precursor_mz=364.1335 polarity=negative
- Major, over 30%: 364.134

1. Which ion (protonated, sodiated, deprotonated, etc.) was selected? [M-H]-
2. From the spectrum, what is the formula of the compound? C17H23N3O4S
3. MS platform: Orbitrap ID-X
4. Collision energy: NCE 20
